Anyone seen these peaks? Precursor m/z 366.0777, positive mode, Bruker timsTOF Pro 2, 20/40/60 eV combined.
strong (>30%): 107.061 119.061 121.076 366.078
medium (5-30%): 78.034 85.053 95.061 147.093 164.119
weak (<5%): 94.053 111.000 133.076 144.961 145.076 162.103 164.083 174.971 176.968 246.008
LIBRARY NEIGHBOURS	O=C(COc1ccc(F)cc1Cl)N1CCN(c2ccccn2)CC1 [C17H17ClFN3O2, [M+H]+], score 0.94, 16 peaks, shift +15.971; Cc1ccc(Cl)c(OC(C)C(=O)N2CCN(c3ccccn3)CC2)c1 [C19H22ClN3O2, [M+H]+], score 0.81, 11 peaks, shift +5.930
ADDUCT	[M+H]+
NEUTRAL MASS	365.0698
FORMULA	C17H17Cl2N3O2
SMILES	c1ccnc(N2CCN(C(=O)COc3ccc(Cl)cc3Cl)CC2)c1
